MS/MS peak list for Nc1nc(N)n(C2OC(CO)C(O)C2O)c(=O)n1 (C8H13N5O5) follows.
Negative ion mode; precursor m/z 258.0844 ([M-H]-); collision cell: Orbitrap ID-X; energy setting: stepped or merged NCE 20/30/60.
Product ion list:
> 30 %: 83.0359, 126.0416. 5–30 %: 41.0141, 41.9981, 258.0834.
